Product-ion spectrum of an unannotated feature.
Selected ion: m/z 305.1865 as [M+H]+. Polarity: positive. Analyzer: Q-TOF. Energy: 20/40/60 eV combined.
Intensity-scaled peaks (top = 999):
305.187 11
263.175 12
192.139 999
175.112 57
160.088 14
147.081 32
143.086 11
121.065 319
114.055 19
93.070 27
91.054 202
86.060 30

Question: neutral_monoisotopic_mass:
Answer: 304.1787
Question: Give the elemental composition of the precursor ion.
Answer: C17H25N2O3+
Question: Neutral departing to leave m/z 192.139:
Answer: C5H7NO2
Question: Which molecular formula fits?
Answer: C17H24N2O3
Question: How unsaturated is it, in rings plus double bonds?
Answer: 7
Question: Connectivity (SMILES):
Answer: C1CCN(C(=O)C(C)NC(C)=O)C1Cc1ccccc1OC
Question: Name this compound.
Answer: N-(1-{2-[(2-methoxyphenyl)methyl]pyrrolidin-1-yl}-1-oxopropan-2-yl)acetamide
